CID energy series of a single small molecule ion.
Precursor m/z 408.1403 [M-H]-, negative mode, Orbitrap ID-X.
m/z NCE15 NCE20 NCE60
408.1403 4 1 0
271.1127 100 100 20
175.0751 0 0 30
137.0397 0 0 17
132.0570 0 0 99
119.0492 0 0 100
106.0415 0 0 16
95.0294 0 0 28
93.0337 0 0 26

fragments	175.0751 C11H11O2-, 132.0570 C9H8O-, 119.0492 C8H7O-, 106.0415 C7H6O-, 95.0294 C6H4F-, 93.0337 C6H5O-
formula	C24H21F2NO3
class	Lactams / Beta lactams
smiles	O=C1C(CCC(O)c2ccc(F)cc2)C(c2ccc(O)cc2)N1c1ccc(F)cc1
name	1-(4-Fluorophenyl)-3-(3-(4-fluorophenyl)-3-hydroxypropyl)-4-(4-hydroxyphenyl)azetidin-2-one
